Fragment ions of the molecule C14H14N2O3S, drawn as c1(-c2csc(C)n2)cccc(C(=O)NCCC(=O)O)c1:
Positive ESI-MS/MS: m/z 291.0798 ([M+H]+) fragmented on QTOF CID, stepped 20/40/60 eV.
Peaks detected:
202.0334 100 C11H8NOS+
174.0378 55 C10H8NS+
89.0391 12 C7H5+
133.0114 9
291.0803 3 C14H15N2O3S+
173.0303 3 C10H7NS+
159.0140 3 C9H5NS+
220.0435 2
